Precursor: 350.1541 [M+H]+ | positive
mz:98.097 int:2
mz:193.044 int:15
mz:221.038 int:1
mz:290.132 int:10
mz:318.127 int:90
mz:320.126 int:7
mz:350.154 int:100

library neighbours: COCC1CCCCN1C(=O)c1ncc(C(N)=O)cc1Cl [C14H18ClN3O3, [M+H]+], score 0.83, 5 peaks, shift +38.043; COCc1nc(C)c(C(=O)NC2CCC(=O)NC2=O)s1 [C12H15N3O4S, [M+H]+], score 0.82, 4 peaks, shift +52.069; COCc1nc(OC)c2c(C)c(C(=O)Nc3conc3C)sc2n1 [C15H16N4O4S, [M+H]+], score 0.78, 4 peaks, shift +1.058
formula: C17H23N3O3S
groups: amide; methoxy; thiophene; pyrimidine
smiles: C1CCCCN(C(=O)c2sc3nc(COC)nc(OC)c3c2C)C1
instrument: Bruker timsTOF Pro 2
collision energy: 20 eV
ccs: 186.7
